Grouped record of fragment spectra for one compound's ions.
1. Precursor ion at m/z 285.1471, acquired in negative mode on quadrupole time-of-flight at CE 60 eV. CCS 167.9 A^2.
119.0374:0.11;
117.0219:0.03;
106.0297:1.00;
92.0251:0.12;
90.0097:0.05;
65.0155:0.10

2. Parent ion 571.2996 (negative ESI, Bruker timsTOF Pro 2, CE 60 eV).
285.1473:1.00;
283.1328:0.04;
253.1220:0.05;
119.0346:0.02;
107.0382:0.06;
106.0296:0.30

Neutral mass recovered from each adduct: 286.1544 from 285.1471 as [M-H]-, 286.1534 from 571.2996 as [2M-H]-.
Question: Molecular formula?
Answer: C14H18N6O
Question: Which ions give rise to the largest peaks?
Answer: from the [M-H]- precursor, 119.0374 C5H3N4-, 106.0297 C6H4NO-, 92.0251 C4H2N3-, 90.0097 C4N3-, 65.0155 C3HN2-
Question: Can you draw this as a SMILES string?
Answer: CCn1cc(C2OCCC2CNc2[nH]ncc2C#N)cn1
Question: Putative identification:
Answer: 5-({[(2S,3R)-2-(1-ethyl-1H-pyrazol-4-yl)oxolan-3-yl]methyl}amino)-1H-pyrazole-4-carbonitrile
